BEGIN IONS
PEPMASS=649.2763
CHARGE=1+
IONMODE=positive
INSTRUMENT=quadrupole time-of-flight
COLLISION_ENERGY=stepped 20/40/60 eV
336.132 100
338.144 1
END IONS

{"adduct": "[2M+Na]+", "formula": "C17H19N3O3", "fragments": "336.132 C17H19N3NaO3+"}
